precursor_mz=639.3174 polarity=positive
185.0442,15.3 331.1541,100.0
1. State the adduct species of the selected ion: [2M+Na]+
2. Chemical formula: C18H20N4O
3. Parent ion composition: C36H40N8NaO2+
4. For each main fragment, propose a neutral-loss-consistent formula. 331.1541 C18H20N4NaO+, 185.0442 C7H6N4NaO+
5. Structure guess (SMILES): CCc1ccc(C(C)(C)NC(=O)c2cn3cccnc3n2)cc1
6. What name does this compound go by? N-[2-(4-ethylphenyl)propan-2-yl]imidazo[1,2-a]pyrimidine-2-carboxamide
7. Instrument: Bruker timsTOF Pro 2
8. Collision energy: 20/40/60 eV combined
9. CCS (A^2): 251.0
